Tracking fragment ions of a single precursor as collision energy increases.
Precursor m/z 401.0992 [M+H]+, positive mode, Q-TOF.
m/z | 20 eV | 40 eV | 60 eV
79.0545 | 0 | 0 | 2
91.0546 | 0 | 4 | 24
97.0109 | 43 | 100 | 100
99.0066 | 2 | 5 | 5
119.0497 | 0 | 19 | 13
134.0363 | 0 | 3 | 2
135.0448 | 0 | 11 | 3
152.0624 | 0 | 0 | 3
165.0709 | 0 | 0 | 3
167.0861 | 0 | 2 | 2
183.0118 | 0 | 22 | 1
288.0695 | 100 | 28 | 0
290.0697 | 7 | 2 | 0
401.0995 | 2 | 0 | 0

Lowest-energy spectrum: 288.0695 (C15H14NO3S+) on top. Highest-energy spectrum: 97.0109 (C5H5S+) on top.
Key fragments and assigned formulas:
288.0695 C15H14NO3S+, 183.0118 C8H7O3S+, 119.0497 C8H7O+, 97.0109 C5H5S+, 91.0546 C7H7+
Formula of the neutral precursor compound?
C20H20N2O3S2
Molecular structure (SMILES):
Cc1ccc(S(=O)(=O)NCc2ccccc2)cc1C(=O)NCc1cccs1
